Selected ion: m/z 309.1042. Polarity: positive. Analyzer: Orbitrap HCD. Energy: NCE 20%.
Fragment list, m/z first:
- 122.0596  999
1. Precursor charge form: [M+H]+
2. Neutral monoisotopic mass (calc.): 308.0972
3. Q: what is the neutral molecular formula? C15H14F2N2O3
4. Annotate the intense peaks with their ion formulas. 122.0596 C7H8NO+
5. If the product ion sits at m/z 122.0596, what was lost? C8H7F2NO2
6. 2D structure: Cc1cc(C(=O)NC(C(=O)O)c2cc(F)ccc2F)c(C)[nH]1
